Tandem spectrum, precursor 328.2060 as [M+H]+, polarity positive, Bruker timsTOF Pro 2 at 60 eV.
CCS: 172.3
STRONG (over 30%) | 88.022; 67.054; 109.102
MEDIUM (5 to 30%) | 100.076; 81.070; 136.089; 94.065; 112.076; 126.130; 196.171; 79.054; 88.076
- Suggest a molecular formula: C16H29N3O2S
- Can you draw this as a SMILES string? N(CC1(CN2CCOCC2)CCCCC1)C(=O)C1CSCN1
